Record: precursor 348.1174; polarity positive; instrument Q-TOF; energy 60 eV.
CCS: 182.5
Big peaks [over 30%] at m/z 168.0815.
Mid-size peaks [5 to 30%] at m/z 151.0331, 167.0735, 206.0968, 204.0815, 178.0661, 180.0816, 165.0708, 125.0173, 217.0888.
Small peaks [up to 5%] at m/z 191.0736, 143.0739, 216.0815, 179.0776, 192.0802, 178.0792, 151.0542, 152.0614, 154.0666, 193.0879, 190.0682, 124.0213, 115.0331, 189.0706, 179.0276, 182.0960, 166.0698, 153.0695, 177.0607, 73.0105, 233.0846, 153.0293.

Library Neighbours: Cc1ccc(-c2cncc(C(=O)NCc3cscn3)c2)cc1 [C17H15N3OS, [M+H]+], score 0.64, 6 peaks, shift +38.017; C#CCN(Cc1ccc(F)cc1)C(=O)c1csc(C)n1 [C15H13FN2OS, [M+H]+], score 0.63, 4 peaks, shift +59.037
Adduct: [M+H]+
Formula: C20H17N3OS
Fragments: 180.0816 C13H10N+, 168.0815 C12H10N+, 167.0735 C12H9N+, 165.0708 C13H9+, 151.0331 C7H7N2S+, 125.0173 C5H5N2S+
Smiles: Cc1csc2nc(CNc3ccccc3-c3ccccc3)cc(=O)n12
